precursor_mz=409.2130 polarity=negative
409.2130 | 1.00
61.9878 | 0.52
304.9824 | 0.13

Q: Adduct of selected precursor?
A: [M-H]-
Q: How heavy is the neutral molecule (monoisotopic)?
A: 410.2206
Q: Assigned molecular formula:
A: C24H30N2O4
Q: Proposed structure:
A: c1cc(OCC)ccc1C1(CNC(=O)NC2CCc3c(O)cccc32)CCOCC1
Q: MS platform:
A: Orbitrap ID-X
Q: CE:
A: NCE 20
